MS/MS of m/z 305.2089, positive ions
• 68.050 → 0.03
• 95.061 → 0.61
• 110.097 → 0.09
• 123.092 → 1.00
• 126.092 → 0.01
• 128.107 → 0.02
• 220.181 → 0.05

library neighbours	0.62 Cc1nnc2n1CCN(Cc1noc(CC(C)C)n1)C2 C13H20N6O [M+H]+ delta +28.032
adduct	[M+H]+
neutral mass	304.2012
candidate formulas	C15H24N6O (+1.5 ppm), C10H24F4N6 (+5.8 ppm), C17H30F2S (-6.6 ppm), C19H28O3 (-7.3 ppm), C17H33ClS (+8.1 ppm); 13 CHNOPSFCl formulas within 10 ppm
formula	C15H24N6O
fragments	220.181 C13H22N3+, 123.092 C7H11N2+, 110.097 C7H12N+, 95.061 C5H7N2+, 68.050 C4H6N+
smiles	CCn1cc(CCN2CCCC(O)(Cn3ccnn3)C2)cn1
instrument	Bruker timsTOF Pro 2
collision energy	40 eV
ccs	168.2
